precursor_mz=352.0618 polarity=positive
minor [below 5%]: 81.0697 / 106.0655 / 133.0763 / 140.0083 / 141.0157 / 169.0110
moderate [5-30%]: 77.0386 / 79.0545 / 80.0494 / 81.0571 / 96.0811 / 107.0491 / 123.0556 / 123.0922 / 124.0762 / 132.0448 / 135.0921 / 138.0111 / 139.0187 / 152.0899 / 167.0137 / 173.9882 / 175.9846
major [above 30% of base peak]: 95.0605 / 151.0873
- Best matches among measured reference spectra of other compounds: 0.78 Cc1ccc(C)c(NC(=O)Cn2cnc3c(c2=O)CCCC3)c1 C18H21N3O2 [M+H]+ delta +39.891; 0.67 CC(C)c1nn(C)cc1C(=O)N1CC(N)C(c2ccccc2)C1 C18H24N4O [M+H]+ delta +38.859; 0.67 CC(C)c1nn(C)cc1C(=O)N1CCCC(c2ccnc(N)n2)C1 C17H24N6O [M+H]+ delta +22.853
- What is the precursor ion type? [M+H]+
- Which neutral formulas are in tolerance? C9H15Cl2N9S (-0.8 ppm), C16H15Cl2N3O2 (+1.1 ppm), C11H18Cl2F3N3S (-1.5 ppm), C9H17ClF3N5S2 (-5.9 ppm); 120 CHNOPSFCl formulas within 10 ppm
- Determine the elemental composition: C16H15Cl2N3O2
- Label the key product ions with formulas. 173.9882 C7H6Cl2N+; 151.0873 C8H11N2O+; 123.0556 C6H7N2O+; 95.0605 C5H7N2+; 77.0386 C6H5+
- Count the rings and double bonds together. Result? 10
- What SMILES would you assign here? O=C(Cn1cnc2c(c1=O)CCCC2)Nc1ccc(Cl)c(Cl)c1
- Instrument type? Bruker timsTOF Pro 2
- CE: 60 eV
- CCS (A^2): 188.3
